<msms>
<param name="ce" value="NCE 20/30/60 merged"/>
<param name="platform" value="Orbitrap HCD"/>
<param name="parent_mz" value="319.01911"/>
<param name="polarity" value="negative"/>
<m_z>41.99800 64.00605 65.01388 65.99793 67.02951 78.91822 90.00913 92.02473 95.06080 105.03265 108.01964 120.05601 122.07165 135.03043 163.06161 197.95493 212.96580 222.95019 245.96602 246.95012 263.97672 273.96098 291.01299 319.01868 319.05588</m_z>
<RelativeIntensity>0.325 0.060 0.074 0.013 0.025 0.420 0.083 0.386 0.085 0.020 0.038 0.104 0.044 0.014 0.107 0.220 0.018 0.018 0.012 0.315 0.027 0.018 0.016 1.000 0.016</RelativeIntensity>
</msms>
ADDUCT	[M-H]-
NEUTRAL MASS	320.0273
FORMULA	C13H13BrN4O
SMILES	N(N=Cc1cnn(CC)c1)C(=O)c1ccc(Br)cc1
